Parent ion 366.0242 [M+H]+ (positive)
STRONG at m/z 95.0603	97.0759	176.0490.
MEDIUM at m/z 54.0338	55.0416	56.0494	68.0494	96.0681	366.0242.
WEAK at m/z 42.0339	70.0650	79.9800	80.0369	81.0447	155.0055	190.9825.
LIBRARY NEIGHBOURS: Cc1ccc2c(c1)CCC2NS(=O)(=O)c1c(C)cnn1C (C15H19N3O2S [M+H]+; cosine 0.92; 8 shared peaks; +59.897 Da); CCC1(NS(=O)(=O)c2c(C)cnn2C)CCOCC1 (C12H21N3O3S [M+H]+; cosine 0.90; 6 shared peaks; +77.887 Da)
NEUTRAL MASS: 365.0168
FORMULA: C13H14Cl2FN3O2S
SMILES: Cc1cnn(C)c1S(=O)(=O)NC(C)c1cc(F)c(Cl)cc1Cl
INSTRUMENT: Orbitrap ID-X, MSn scans merged into one pseudo-MS2
COLLISION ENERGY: stepped or merged NCE 20/30/40/60
